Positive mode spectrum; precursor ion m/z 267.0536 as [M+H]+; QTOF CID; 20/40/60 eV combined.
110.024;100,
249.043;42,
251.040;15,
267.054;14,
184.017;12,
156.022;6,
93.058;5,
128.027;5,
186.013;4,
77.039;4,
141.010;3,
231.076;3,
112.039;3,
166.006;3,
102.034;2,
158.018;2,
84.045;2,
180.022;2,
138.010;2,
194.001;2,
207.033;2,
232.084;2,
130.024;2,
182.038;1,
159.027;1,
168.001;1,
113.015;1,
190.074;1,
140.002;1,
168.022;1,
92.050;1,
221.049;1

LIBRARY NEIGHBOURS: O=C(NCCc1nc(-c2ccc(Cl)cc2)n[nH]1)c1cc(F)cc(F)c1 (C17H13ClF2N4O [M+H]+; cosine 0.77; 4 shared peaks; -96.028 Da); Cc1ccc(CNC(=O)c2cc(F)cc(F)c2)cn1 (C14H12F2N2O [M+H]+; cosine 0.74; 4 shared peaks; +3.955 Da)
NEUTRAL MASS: 266.0458
CANDIDATE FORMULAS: C12H11ClN2O3 (+1.9 ppm), C10H10N4O3S (-3.9 ppm), C8H9F3N4OS (+5.3 ppm); 38 CHNOPSFCl formulas within 10 ppm
FORMULA: C12H11ClN2O3
SMILES: Cc1cc(C(=O)Nc2cc(Cl)cc(C)c2O)no1
